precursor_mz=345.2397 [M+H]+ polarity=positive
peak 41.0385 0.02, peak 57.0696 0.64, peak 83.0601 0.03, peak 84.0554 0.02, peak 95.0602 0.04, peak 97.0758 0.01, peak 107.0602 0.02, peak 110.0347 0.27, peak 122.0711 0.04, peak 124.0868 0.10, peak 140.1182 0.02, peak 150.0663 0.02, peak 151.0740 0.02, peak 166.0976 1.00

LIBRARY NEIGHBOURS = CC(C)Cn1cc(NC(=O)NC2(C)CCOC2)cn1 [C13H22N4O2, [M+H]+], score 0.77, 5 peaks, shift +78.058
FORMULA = C18H28N6O
PRECURSOR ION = C18H29N6O+
FRAGMENTS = 166.0976 C8H12N3O+; 124.0868 C6H10N3+; 122.0711 C6H8N3+; 95.0602 C5H7N2+; 57.0696 C4H9+
GROUPS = urea, pyrazole, pyrimidine
SMILES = Cc1nccc(CNC(=O)Nc2cc(C(C)(C)C)nn2C(C)(C)C)n1
INSTRUMENT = Orbitrap ID-X
COLLISION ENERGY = NCE 60
